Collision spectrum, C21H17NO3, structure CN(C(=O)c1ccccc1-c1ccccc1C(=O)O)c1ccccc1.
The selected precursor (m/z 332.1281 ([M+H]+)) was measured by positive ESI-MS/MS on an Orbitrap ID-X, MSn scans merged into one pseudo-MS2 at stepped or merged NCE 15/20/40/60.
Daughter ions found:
ions = [(51.0229, 136), (77.0384, 132, "C6H5+"), (79.0540, 54, "C6H7+"), (93.0571, 24, "C6H7N+"), (95.0489, 115, "C6H7O+"), (106.0649, 971, "C7H8N+"), (108.0804, 29, "C7H10N+"), (111.0437, 29), (134.0597, 999, "C8H8NO+"), (152.0619, 30, "C12H8+"), (153.0697, 27, "C12H9+"), (181.0646, 38, "C13H9O+"), (225.0547, 28, "C14H9O3+"), (314.1177, 894, "C21H16NO2+"), (332.1286, 102, "C21H18NO3+")]
